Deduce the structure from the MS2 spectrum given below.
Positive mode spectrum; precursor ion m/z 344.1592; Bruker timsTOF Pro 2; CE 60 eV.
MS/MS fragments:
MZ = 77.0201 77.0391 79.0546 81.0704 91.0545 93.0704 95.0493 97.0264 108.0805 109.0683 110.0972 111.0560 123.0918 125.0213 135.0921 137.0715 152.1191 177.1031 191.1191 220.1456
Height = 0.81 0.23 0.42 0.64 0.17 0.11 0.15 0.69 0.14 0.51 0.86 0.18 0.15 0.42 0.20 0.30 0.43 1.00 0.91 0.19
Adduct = [M+H]+
Formula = C16H20F3N3O2
Smiles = C(CC(F)(F)F)C(=O)N1CC2CCCC2(c2nnc(C3CC3)o2)C1
